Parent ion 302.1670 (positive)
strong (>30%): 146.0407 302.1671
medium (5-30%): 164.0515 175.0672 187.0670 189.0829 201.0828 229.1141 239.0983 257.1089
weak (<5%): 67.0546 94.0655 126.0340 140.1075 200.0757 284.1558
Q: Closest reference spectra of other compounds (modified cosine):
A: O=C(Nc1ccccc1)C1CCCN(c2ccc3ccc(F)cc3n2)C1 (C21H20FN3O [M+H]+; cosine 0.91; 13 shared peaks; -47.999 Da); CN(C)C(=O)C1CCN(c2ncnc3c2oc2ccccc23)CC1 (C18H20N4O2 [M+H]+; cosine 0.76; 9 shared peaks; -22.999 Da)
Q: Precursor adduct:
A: [M+H]+
Q: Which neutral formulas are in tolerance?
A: C17H20FN3O (+2.3 ppm), C9H19N9O3 (-4.5 ppm), C12H23N5O2S (+8.2 ppm); 20 CHNOPSFCl formulas within 10 ppm
Q: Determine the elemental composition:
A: C17H20FN3O
Q: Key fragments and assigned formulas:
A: 257.1089 C15H14FN2O+; 229.1141 C14H14FN2+; 146.0407 C9H5FN+
Q: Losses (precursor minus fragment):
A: C2H7N (dimethylamine or ethylamine) to 257.1089
Q: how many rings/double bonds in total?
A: 9
Q: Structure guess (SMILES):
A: CCNC(=O)C1CCCN(c2ccc3ccc(F)cc3n2)C1
Q: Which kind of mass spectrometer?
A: Bruker timsTOF Pro 2
Q: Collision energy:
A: stepped 20/40/60 eV
Q: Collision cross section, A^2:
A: 168.5
